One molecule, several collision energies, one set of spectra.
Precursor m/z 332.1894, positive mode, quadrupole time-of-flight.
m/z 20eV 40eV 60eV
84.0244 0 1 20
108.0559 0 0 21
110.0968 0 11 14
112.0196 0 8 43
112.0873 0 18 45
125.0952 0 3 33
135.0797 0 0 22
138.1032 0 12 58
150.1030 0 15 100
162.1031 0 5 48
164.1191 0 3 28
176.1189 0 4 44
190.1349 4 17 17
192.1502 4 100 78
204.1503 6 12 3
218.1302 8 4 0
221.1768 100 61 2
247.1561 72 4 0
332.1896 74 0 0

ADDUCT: [M+H]+
FRAGMENTS: 247.1561 C13H19N4O+, 150.1030 C8H12N3+, 112.0873 C5H10N3+, 112.0196 C5H3FNO+, 110.0968 C7H12N+, 108.0559 C5H6N3+, 84.0244 C4H3FN+
FORMULA: C17H22FN5O
SMILES: CC(C)c1n[nH]c(C2CN(C(=O)c3cc(F)c[nH]3)CC2C2CC2)n1
